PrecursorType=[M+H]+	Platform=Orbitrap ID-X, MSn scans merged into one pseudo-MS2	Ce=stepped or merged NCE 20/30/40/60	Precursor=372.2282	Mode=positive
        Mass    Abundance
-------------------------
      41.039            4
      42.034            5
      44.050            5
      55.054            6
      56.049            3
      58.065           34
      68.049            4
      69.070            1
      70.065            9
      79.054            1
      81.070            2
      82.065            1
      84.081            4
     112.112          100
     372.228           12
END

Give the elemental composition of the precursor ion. C21H30N3O3+. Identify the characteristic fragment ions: 84.081 = tetrahydropyridinium (piperidine type). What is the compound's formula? C21H29N3O3. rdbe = 9. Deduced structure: c1(C(=O)N2CCN(CC3CCCCN3C)CC2)cc2cccc(OC)c2o1.
